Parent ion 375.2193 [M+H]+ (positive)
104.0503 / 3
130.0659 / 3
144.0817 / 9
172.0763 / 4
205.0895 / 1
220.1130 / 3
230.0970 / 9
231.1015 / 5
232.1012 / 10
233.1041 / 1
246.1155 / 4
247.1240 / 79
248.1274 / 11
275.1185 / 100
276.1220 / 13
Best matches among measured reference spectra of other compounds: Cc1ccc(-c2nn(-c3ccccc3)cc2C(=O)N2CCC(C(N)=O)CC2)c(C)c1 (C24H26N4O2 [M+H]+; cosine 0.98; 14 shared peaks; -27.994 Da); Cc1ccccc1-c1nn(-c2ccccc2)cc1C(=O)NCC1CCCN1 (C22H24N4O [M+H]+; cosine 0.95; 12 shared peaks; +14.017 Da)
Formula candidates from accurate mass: C22H31ClN2O (-1.2 ppm), C23H26N4O (+3.6 ppm), C20H30N4OS (-5.4 ppm), C16H23FN10 (+7.8 ppm); 52 CHNOPSFCl formulas within 10 ppm
Formula: C23H26N4O
Peak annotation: 275.1185 C18H15N2O+; 247.1240 C17H15N2+; 246.1155 C17H14N2+; 232.1012 C16H12N2+; 230.0970 C17H12N+
Putative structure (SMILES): c1(-c2nn(-c3ccccc3)cc2C(=O)N(C)C2CCNC2)ccc(C)cc1C
Instrument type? Bruker timsTOF Pro 2
CE: 40 eV
Collision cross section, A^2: 200.7
